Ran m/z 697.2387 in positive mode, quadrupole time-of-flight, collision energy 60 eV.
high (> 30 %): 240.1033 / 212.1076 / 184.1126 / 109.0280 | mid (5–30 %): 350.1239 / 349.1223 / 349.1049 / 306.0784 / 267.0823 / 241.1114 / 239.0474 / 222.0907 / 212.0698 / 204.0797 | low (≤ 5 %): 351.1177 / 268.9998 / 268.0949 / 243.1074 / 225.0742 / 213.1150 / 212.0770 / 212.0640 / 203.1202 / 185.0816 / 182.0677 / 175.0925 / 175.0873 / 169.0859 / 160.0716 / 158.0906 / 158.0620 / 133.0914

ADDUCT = [2M+H]+
FORMULA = C17H20N2O4S
RDBE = 9
GROUPS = amide; sulfonamide; benzene ring; furan
SMILES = Cc1occc1C(=O)N1CCCc2ccc(S(=O)(=O)N(C)C)cc21
NAME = N,N-dimethyl-1-(2-methylfuran-3-carbonyl)-1,2,3,4-tetrahydroquinoline-7-sulfonamide
